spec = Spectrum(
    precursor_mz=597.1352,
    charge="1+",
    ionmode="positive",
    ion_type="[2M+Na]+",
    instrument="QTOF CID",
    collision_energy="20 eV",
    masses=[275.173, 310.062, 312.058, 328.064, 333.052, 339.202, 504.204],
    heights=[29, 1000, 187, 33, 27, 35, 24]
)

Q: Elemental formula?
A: C13H15ClFNO3
